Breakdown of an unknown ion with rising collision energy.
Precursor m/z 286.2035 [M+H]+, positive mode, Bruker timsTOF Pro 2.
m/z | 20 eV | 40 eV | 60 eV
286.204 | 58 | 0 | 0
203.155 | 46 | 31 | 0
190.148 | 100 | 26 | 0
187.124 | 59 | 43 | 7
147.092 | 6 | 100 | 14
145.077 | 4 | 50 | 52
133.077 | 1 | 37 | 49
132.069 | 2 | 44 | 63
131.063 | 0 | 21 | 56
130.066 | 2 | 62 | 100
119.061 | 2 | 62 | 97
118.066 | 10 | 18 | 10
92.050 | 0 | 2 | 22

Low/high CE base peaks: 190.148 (C12H18N2+) / 130.066 (C9H8N+).
Question: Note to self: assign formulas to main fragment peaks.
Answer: 203.155 C13H19N2+; 190.148 C12H18N2+; 187.124 C12H15N2+; 147.092 C9H11N2+; 145.077 C9H9N2+; 133.077 C8H9N2+; 132.069 C8H8N2+; 131.063 C8H7N2+
Question: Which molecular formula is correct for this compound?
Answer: C16H23N5
Question: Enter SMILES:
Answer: c1nnn(C)c1CNc1ccccc1N1CCCCCC1
Question: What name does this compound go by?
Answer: 2-(azepan-1-yl)-N-[(1-methyl-1H-1,2,3-triazol-5-yl)methyl]aniline
